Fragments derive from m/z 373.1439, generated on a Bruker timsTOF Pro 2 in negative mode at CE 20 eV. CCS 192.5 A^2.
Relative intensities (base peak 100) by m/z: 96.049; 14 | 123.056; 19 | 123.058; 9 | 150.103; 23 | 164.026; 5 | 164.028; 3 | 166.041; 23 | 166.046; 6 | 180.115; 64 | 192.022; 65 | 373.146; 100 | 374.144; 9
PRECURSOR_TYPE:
[M-H]-
Formula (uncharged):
C19H23ClN4O2
2D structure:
Clc1ccc(C2CC2NC(=O)N2CCOC(C)(c3cnn(C)c3)C2)cc1
Annotated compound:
N-[(1R,2S)-2-(4-chlorophenyl)cyclopropyl]-2-methyl-2-(1-methyl-1H-pyrazol-4-yl)morpholine-4-carboxamide
